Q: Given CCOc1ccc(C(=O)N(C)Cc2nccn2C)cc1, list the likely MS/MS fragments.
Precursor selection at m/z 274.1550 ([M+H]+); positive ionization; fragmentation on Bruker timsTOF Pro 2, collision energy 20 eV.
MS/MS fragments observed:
strong (>30%): 95.061 [C5H7N2+] 149.060 [C9H9O2+]
medium (5-30%): 121.029 [C7H5O2+] 274.155 [C15H20N3O2+]
CCS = 168.3
